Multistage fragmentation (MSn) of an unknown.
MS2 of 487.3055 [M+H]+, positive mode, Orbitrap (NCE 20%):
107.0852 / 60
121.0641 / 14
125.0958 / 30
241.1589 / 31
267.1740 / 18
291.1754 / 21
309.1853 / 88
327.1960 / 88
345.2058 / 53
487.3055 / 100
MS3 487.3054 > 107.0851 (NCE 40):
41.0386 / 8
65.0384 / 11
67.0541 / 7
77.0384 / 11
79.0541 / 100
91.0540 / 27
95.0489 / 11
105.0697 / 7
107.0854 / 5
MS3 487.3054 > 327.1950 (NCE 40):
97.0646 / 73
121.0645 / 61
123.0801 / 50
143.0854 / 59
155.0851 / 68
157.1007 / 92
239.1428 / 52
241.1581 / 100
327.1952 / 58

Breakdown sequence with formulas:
C29H43O6+ -(C21H32O6)-> C8H11+
C29H43O6+ -(C8H16O3)-> C21H27O3+
Q: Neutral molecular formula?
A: C29H42O6
Q: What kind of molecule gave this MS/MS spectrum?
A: Steroids and steroid derivatives / Pregnane steroids
Q: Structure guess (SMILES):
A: CC12CCC(=O)C=C1CCC1C2C(O)CC2(C)C1CCC2(O)C(=O)COC(=O)CCC1CCCC1
Q: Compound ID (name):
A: Hydrocortisone cypionate
